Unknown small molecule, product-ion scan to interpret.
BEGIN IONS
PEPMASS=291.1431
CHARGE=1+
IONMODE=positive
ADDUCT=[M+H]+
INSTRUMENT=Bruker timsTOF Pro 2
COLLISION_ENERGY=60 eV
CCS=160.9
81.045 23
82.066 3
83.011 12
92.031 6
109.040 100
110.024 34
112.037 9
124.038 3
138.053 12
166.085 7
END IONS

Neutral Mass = 290.1354
Precursor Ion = C12H18F3N4O+
Fragments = 138.053 C5H7F3N+; 109.040 C5H5N2O+; 81.045 C4H5N2+
Formula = C12H17F3N4O
Rdbe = 5
Groups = amide, tertiary amine, piperidine, imidazole, trifluoromethyl
Smiles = Cc1ncc(C(=O)NC2CCN(CC(F)(F)F)CC2)[nH]1
